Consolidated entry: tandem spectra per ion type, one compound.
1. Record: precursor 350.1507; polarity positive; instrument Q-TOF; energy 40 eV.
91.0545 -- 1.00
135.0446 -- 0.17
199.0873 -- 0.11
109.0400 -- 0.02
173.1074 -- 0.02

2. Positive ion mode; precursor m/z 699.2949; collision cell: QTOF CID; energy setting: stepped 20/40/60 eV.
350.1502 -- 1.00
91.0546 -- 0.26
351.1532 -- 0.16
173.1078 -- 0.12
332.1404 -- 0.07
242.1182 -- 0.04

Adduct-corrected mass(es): 349.1434 from 350.1507 as [M+H]+, 349.1438 from 699.2949 as [2M+H]+.
formula	C20H19N3O3
fragments	from the [2M+H]+ precursor, 350.1502 C20H20N3O3+, 332.1404 C20H18N3O2+, 173.1078 C11H13N2+, 91.0546 C7H7+
name	3-{[(1-benzyl-5-methyl-1H-pyrazol-4-yl)formamido]methyl}benzoic acid
smiles	Cc1c(C(=O)NCc2cccc(C(=O)O)c2)cnn1Cc1ccccc1
